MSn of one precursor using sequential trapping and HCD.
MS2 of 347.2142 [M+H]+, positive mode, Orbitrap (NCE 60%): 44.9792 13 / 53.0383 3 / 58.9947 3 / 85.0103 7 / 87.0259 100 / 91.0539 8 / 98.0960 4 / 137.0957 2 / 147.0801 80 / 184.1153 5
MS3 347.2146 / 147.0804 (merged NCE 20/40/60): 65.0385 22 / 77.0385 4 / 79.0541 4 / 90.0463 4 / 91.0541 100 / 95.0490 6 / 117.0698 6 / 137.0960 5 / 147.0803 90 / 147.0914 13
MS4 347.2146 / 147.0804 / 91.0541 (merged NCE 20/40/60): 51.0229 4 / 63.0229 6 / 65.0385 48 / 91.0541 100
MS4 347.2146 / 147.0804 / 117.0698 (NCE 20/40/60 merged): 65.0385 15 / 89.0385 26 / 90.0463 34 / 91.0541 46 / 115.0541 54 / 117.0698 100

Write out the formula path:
C20H31N2OS+, minus C10H20N2S gives C10H11O+, minus C3H4O gives C7H7+
C20H31N2OS+, minus C10H20N2S gives C10H11O+, minus CH2O gives C9H9+
{"formula": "C20H30N2OS", "smiles": "c1cc(C(=O)NCC2CCN(C3CCSC3)CC2)ccc1CCC"}
